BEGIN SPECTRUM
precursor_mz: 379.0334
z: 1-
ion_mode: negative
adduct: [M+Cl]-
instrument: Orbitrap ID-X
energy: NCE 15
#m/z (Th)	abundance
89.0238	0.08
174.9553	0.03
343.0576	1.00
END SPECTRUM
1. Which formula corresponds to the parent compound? C14H12ClF3N4O
2. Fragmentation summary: 343.0576 C14H11ClF3N4O-
3. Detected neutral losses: ClH (hydrogen chloride) to 343.0576
4. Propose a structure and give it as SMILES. O=C(Nc1ccc(Cl)cc1)c1cnn2c1NCCC2C(F)(F)F
